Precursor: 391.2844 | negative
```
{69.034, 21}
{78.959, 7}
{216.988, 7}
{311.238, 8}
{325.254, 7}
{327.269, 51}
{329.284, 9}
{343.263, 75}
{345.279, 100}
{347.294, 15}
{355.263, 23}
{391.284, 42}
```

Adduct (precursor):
[M-H]-
Neutral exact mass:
392.2927
What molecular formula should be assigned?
C24H40O4
Give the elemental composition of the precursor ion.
C24H39O4-
Peak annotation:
355.263 C24H35O2-; 345.279 C23H37O2-; 343.263 C23H35O2-; 327.269 C23H35O-; 69.034 C4H5O-
NP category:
Terpenoids / Steroids / Cholane steroids
Report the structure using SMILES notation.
CC(CCC(=O)O)C1CCC2C3CCC4CC(O)CCC4(C)C3CC(O)C12C
Any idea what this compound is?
Deoxycholic acid
Which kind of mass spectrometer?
Orbitrap ID-X
Energy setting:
60% (normalized)
